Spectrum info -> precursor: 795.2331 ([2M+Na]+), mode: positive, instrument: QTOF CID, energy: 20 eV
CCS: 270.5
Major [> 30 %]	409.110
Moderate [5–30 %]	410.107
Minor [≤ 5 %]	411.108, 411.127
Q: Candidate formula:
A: C19H19FN4O2S
Q: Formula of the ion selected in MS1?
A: C38H38F2N8NaO4S2+
